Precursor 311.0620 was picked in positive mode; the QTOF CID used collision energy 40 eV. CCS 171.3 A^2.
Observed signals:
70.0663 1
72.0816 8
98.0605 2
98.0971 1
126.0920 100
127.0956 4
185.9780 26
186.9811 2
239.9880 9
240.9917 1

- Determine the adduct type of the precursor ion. [M+H]+
- Formula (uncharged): C14H15ClN2O2S
- Substructure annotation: amide; thioether; benzene ring; pyrrolidine; aryl chloride
- Deduced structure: O=C(CCSc1nc2cc(Cl)ccc2o1)N1CCCC1
